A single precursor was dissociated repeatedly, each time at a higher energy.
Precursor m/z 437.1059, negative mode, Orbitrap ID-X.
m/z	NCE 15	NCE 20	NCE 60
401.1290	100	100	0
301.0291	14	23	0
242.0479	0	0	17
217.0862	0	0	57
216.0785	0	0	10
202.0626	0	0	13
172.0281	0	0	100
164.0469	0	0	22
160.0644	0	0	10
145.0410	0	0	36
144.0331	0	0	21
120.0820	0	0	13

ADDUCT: [M+Cl]-
FRAGMENTS: 401.1290 C19H21N4O4S-, 216.0785 C11H10N3O2-, 202.0626 C10H8N3O2-, 145.0410 C8H5N2O-, 120.0820 C8H10N-
FORMULA: C19H22N4O4S
NAME: 5-{4-[ETHYL(PHENYL)SULFAMOYL]-5-METHYLFURAN-2-YL}-N,N-DIMETHYL-1H-PYRAZOLE-4-CARBOXAMIDE
SMILES: CN(C)C(=O)c1cn[nH]c1-c1cc(S(=O)(=O)N(CC)c2ccccc2)c(C)o1
